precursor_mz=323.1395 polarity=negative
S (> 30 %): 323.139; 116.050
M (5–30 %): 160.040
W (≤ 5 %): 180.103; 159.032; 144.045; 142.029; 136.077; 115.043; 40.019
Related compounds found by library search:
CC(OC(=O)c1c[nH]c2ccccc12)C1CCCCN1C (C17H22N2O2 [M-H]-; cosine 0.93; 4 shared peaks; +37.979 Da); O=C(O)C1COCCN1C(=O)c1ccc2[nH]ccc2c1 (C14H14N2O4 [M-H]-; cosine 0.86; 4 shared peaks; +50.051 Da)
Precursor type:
[M-H]-
Possible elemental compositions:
C17H22F2N2S (-1.2 ppm), C19H20N2O3 (-1.9 ppm), C13H25ClN2O5 (+4.9 ppm); 23 CHNOPSFCl formulas within 5 ppm
Neutral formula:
C19H20N2O3
Key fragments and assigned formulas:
180.103 C10H14NO2-; 160.040 C9H6NO2-; 116.050 C8H6N-
Compound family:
Indolecarboxylic acids and derivatives
Which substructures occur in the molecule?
ester, ketone, tertiary amine, benzene ring, indole, piperidine
Annotation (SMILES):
C12CC(OC(=O)c3c[nH]c4ccccc34)CC3CC(C1)C(=O)CN32
Name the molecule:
dolasetron
MS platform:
Orbitrap ID-X, MSn scans merged into one pseudo-MS2
Collision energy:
merged NCE 20/40/45/60
